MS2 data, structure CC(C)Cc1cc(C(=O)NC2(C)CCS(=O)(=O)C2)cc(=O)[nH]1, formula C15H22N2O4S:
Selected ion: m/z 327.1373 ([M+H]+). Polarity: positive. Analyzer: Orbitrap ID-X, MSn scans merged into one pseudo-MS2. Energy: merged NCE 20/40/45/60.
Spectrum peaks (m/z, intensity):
+++ [above 30% of base peak]: m/z 195.113 [C10H15N2O2+] 327.138 [C15H23N2O4S+]
++ [5-30%]: m/z 66.034 [C4H4N+] 84.081 [C5H10N+] 94.029 [C5H4NO+] 150.091 [C9H12NO+] 152.058 [C7H8N2O2+] 178.086 [C10H12NO2+]
